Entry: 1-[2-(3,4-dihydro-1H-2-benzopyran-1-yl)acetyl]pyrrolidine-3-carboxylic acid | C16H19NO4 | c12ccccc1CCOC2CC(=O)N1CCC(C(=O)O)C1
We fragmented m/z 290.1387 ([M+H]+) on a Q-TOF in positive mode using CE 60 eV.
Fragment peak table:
1) (77.0394 : 51)
2) (79.0552 : 24)
3) (91.0549 : 20)
4) (96.0454 : 2)
5) (98.0621 : 3)
6) (103.0552 : 28)
7) (103.0648 : 6)
8) (105.0709 : 100)
9) (115.0551 : 23)
10) (133.0653 : 98)
